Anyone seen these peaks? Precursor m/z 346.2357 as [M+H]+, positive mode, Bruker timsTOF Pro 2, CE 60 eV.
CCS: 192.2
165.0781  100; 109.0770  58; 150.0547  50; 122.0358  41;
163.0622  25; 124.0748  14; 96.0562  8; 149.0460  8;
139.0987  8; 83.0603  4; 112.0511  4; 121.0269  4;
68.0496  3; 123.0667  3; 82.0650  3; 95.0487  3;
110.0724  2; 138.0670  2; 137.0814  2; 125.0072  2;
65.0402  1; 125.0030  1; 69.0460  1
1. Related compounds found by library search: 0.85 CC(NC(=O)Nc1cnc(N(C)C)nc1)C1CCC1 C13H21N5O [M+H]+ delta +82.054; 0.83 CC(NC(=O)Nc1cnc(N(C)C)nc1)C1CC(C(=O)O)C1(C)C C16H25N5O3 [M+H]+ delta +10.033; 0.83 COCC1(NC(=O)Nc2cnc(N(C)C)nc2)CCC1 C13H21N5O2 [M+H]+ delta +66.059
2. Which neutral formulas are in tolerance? C16H31F4NO2 (-1.9 ppm), C17H27N7O (+2.1 ppm), C14H31N7OS (-7.7 ppm); 17 CHNOPSFCl formulas within 10 ppm
3. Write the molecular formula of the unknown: C17H27N7O
4. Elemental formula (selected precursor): C17H28N7O+
5. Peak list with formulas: 165.0781 C7H9N4O+, 122.0358 C5H4N3O+, 109.0770 C6H9N2+
6. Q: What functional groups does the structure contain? urea; pyrazole; pyrimidine
7. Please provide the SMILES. Cc1nn(C(C)(C)C)cc1C(C)NC(=O)Nc1cnc(N(C)C)nc1
8. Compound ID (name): 3-[1-(1-tert-butyl-3-methyl-1H-pyrazol-4-yl)ethyl]-1-[2-(dimethylamino)pyrimidin-5-yl]urea
